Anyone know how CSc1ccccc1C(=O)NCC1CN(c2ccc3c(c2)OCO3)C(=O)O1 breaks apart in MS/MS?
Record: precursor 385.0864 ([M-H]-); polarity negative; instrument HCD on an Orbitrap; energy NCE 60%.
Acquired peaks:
65.9979 / 64% "C3NO-"; 95.0132 / 86%; 107.0369 / 42% "C6H5NO-"; 108.0448 / 82% "C6H6NO-"; 134.0064 / 22% "C7H4NS-"; 134.0239 / 50% "C7H4NO2-"; 136.0397 / 100% "C7H6NO2-"; 152.0341 / 28% "C7H6NO3-"
